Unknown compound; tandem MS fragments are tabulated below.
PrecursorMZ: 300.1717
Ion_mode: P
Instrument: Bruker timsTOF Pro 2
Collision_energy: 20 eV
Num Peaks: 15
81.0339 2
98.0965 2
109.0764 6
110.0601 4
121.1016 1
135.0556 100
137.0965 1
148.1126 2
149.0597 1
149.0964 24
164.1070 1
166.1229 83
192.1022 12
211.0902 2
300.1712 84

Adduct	[M+H]+
Precursor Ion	C17H22N3O2+
Formula	C17H21N3O2
Smiles	Cc1cnccc1NC(=O)N1CCC(C)CC1c1ccco1
